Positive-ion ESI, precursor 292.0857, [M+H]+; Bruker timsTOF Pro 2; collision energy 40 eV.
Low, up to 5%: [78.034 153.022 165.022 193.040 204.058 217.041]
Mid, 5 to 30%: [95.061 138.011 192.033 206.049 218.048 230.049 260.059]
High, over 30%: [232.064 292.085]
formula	C14H14ClN3O2
smiles	c1(-c2cccc(Cl)c2)nnc2n1CC(C(=O)OC)CC2
